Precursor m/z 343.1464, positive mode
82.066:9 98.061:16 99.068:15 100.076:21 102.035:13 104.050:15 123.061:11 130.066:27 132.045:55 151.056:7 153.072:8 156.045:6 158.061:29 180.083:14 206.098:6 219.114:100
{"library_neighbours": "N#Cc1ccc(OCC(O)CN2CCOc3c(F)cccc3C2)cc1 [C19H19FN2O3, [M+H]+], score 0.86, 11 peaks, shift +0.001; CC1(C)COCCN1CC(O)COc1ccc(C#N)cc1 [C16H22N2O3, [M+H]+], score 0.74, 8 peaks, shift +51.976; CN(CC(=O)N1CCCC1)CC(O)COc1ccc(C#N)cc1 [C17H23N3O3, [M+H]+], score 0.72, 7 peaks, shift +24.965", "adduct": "[M+H]+", "candidate_formulas": "C19H19FN2O3 (+3.4 ppm), C17H21F3N2S (+4.0 ppm), C27H18 (-5.0 ppm), C14H20ClFN6O (+5.9 ppm), C19H22ClF3 (+8.5 ppm); 65 CHNOPSFCl formulas within 10 ppm", "formula": "C19H19FN2O3", "fragments": "100.076 C5H10NO+, 99.068 C5H9NO+, 98.061 C5H8NO+", "groups": "alcohol, tertiary amine, nitrile, benzene ring, aryl fluoride", "smiles": "N#Cc1ccc(OCC(O)CN2CCOc3cccc(F)c3C2)cc1", "name": "4-[3-(6-fluoro-2,3,4,5-tetrahydro-1,4-benzoxazepin-4-yl)-2-hydroxypropoxy]benzonitrile", "instrument": "Bruker timsTOF Pro 2", "collision_energy": "40 eV", "ccs": "183.3"}
